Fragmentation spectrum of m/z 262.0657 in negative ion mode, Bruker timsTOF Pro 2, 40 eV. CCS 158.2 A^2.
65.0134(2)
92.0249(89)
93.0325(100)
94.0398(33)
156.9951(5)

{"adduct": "[M-H]-", "candidate_formulas": "C6H12F3N3O5 (+0.3 ppm), C12H13N3O2S (+0.5 ppm), C14H14ClNO2 (+6.3 ppm), C13H14NO3P (+7.0 ppm); 30 CHNOPSFCl formulas within 10 ppm", "formula": "C12H13N3O2S", "fragments": "156.9951 C4H3N3O2S-, 94.0398 C4H4N3-, 92.0249 C4H2N3-", "groups": "sulfonamide, benzene ring", "smiles": "Cc1cccc(CS(=O)(=O)Nc2cnccn2)c1"}
